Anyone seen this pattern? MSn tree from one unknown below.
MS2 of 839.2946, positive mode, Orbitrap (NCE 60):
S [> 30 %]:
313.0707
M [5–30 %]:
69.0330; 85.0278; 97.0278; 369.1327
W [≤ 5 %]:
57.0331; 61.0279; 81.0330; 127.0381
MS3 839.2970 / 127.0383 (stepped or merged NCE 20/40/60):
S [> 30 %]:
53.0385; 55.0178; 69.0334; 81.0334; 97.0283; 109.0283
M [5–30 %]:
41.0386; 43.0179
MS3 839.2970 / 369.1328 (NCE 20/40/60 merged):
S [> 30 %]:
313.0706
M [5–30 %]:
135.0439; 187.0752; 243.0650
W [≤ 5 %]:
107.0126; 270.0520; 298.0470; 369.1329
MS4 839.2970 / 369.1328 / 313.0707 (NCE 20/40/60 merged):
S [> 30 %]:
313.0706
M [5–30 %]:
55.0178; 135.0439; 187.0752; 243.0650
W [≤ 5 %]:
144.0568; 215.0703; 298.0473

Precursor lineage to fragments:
C39H51O20+, minus C33H44O17 gives C6H7O3+
C39H51O20+, minus C18H30O14 gives C21H21O6+, minus C4H8 gives C17H13O6+
What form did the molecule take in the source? [M+H]+. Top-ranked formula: C39H50O20. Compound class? Phenylpropanoids and polyketides > Flavonoids. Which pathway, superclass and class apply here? Shikimates and Phenylpropanoids > Flavonoids > Flavonols. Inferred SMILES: COc1ccc(-c2oc3c(CC=C(C)C)c(OC4OC(CO)C(O)C(O)C4O)cc(O)c3c(=O)c2OC2OC(C)C(O)C(OC3OC(CO)C(O)C(O)C3O)C2O)cc1. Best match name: Epimedin A1. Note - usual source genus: Vancouveria.
